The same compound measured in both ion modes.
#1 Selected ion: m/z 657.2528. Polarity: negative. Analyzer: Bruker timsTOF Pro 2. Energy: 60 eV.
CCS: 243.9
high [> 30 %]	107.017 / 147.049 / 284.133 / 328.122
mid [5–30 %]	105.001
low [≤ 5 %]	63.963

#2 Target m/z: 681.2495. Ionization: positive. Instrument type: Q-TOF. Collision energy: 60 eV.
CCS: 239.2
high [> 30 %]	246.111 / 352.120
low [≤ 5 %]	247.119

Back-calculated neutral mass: 329.1300 from 657.2528 as [2M-H]-; 329.1301 from 681.2495 as [2M+Na]+.
Formula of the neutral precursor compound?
C15H23NO5S
MS2 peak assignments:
from the [2M-H]- precursor, 328.122 C15H22NO5S-; 284.133 C14H22NO3S-; 147.049 C6H11O2S-; 107.017 C3H7O2S-; 105.001 C3H5O2S-
Assigned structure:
CC(C)(C(=O)N1CCC2(C(=O)O)CCCC12)S(=O)(=O)C1CC1
